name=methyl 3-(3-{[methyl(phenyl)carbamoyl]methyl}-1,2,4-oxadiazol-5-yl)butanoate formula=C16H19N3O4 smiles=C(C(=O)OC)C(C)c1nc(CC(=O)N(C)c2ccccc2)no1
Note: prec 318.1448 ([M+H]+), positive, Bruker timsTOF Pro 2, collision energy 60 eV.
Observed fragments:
146.0604 18 C9H8NO+
145.0765 9
118.0654 13 C8H8N+
108.0815 18 C7H10N+
106.0657 25 C7H8N+
93.0580 100 C6H7N+
91.0549 15 C7H7+
77.0389 26 C6H5+
CCS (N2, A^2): 175.4
